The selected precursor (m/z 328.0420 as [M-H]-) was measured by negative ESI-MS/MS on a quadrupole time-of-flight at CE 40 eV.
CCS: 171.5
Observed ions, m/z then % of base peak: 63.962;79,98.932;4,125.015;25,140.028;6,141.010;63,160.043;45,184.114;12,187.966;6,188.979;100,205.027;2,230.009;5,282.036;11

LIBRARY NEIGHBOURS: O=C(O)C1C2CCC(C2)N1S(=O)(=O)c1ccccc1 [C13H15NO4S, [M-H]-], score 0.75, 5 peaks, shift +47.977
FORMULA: C14H16ClNO4S
PRECURSOR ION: C14H15ClNO4S-
SMILES: Cc1ccc(S(=O)(=O)N2CCCC3CC32C(=O)O)c(Cl)c1
